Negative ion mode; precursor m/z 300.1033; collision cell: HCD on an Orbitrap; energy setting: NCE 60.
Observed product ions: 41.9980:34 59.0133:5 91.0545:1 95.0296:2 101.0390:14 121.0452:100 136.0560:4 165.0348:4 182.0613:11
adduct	[M-H]-
neutral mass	301.1114
precursor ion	C17H15FNO3-
fragments	136.0560 C8H7FN-, 121.0452 C8H6F-, 101.0390 C8H5-, 59.0133 C2H3O2-, 41.9980 CNO-
diagnostic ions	59.0133 = acetate or sugar cross-ring ion, 41.9980 = cyanate
formula	C17H16FNO3
rdbe	10
groups	carboxylic acid; amide; benzene ring; aryl fluoride
smiles	c1(CC(=O)NC(CC(=O)O)c2cccc(F)c2)ccccc1
